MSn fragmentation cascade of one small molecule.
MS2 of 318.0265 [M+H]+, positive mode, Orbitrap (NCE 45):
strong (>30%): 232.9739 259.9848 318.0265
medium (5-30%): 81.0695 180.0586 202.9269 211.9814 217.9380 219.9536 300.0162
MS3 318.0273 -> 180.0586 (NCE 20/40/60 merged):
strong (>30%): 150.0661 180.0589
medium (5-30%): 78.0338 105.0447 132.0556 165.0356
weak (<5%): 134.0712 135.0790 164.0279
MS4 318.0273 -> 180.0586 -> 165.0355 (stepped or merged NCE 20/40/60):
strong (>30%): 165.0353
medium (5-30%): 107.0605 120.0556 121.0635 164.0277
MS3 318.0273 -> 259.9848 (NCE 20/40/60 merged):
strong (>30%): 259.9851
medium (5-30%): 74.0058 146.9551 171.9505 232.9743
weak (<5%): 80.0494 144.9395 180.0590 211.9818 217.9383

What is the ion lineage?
C11H17BrN3OS+ -(C3H7BrO)-> C8H10N3S+ -(CH3)-> C7H7N3S+
C11H17BrN3OS+ -(C3H6O)-> C8H11BrN3S+
{"formula": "C11H16BrN3OS", "smiles": "c1(N2CC(C)OC(C)C2)nc(SC)ncc1Br"}
